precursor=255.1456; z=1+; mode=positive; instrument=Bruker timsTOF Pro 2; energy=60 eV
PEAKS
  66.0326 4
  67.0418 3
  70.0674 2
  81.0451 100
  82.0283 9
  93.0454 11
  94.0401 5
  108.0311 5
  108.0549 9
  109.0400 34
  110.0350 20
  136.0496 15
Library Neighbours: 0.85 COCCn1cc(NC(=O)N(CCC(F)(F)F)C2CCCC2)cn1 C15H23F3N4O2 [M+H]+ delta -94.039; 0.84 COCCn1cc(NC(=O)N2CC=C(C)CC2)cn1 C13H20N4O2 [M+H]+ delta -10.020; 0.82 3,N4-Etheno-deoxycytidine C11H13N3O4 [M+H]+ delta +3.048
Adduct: [M+H]+
Formula: C11H18N4O3
Smiles: COCCn1cc(NC(=O)N2CC(C)(O)C2)cn1
